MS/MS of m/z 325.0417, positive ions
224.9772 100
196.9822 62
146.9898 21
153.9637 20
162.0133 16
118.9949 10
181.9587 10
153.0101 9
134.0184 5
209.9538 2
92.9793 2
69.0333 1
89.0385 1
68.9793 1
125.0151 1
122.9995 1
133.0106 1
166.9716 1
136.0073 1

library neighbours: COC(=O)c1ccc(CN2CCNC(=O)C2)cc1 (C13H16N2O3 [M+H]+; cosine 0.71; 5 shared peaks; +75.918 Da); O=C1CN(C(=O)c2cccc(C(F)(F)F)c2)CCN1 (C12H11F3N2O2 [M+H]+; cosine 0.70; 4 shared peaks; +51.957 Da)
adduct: [M+H]+
formula: C14H13ClN2O3S
fragments: 224.9772 C10H6ClO2S+; 196.9822 C9H6ClOS+; 181.9587 C8H3ClOS+; 153.9637 C7H3ClS+; 146.9898 C8H3OS+; 134.0184 C8H6S+
smiles: COc1ccc2c(Cl)c(C(=O)NNC(=O)C3CC3)sc2c1
instrument: Orbitrap ID-X, MSn scans merged into one pseudo-MS2
collision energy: stepped or merged NCE 15/20/40/60
